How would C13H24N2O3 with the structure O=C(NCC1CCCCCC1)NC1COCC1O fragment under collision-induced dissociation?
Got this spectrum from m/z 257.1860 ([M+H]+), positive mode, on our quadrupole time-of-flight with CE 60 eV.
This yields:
{"peak_list": {"69.0334": [22, "C4H5O+"],"69.0710": [10, "C5H9+"],"81.0701": [31, "C6H9+"],"86.0598": [100, "C4H8NO+"],"99.0556": [41, "C4H7N2O+"],"179.1169": [4, "C10H15N2O+"]}}
